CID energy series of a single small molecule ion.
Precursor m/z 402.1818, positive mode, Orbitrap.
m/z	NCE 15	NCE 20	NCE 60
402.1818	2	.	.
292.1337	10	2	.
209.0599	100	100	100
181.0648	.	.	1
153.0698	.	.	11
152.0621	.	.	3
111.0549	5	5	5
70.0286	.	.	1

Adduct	[M+H]+
Fragments	209.0599 C14H9O2+, 153.0698 C12H9+
Formula	C24H23N3O3
Smiles	Cc1nccc(OC2CCN(C(=O)c3ccccc3C(=O)c3ccccc3)CC2)n1
